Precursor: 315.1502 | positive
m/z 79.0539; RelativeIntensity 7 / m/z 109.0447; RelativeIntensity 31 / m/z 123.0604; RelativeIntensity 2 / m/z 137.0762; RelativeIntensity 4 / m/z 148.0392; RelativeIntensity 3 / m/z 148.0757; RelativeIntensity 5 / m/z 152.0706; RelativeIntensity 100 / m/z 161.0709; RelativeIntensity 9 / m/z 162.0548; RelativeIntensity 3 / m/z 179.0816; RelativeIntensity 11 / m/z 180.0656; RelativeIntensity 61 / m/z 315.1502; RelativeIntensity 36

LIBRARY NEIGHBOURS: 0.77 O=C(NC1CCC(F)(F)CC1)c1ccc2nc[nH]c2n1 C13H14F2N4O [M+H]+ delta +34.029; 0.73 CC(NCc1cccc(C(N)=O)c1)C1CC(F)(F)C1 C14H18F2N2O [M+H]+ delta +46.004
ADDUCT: [M+H]+
FORMULA: C18H19FN2O2
FRAGMENTS: 179.0816 C9H11N2O2+, 161.0709 C9H9N2O+, 148.0757 C9H10NO+, 109.0447 C7H6F+, 79.0539 C6H7+
SMILES: CC(Cc1ccccc1F)NC(=O)c1cc2c(cn1)OCCC2
INSTRUMENT: Orbitrap ID-X
COLLISION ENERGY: merged NCE 20/30/60
